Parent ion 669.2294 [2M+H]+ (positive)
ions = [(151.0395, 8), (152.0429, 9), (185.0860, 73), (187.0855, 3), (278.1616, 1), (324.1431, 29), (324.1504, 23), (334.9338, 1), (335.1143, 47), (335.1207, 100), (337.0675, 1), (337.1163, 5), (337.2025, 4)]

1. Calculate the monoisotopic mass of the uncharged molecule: 334.1100
2. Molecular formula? C15H18N4O3S
3. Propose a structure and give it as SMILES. COc1cccc(C(=O)N2CCN(c3nnc(C)s3)CC2)c1O
4. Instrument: Bruker timsTOF Pro 2
5. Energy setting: 40 eV
6. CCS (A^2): 241.3
